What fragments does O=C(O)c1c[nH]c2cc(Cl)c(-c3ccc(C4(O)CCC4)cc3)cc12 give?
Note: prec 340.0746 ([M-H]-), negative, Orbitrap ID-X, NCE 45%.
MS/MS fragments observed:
(232.076, 37) (268.052, 1000) (296.084, 86) (312.042, 58)
